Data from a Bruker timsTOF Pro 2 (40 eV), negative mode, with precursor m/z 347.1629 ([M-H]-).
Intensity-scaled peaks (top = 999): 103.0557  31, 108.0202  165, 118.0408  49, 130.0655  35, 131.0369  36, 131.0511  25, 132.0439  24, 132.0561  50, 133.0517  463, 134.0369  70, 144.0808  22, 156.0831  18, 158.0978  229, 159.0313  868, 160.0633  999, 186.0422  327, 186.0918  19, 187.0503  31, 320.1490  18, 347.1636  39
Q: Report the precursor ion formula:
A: C19H19N6O-
Q: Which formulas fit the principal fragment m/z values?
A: 186.0422 C8H4N5O-, 160.0633 C7H6N5-, 158.0978 C11H12N-, 134.0369 C6H4N3O-, 133.0517 C6H5N4-, 131.0369 C6H3N4-, 130.0655 C9H8N-, 108.0202 C4H2N3O-
Q: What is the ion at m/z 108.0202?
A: C4H2N3O-
Q: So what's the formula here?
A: C19H20N6O
Q: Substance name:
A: 1-ethyl-N-[1-(pyrimidin-2-yl)-1H-pyrazol-4-yl]-1,2,3,4-tetrahydroisoquinoline-2-carboxamide
Q: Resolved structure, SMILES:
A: c1ccc2c(c1)CCN(C(=O)Nc1cnn(-c3ncccn3)c1)C2CC
